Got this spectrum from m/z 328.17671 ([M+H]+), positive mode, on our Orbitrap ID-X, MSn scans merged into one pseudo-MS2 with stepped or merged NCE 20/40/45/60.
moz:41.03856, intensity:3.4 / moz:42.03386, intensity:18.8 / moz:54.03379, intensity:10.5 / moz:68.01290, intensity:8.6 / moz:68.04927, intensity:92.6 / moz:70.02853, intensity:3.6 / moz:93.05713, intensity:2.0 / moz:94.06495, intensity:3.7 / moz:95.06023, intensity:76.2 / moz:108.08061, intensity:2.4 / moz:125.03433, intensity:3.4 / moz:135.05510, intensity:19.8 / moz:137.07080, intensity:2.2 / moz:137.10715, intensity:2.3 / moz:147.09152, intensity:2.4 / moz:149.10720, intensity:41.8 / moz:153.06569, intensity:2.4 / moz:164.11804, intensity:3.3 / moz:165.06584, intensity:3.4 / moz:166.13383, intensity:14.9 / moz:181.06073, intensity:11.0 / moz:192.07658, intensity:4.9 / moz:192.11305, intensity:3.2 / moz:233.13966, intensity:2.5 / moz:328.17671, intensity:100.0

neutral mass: 327.1695
candidate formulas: C17H21N5O2 (-0.3 ppm), C9H23ClFN9O (-1.2 ppm), C14H25ClF3N3 (+1.6 ppm); 14 CHNOPSFCl formulas within 5 ppm
formula: C17H21N5O2
precursor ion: C17H22N5O2+
smiles: Cn1cc(CC2CCN(C(=O)c3cc(=O)[nH]c(C4CC4)n3)C2)cn1
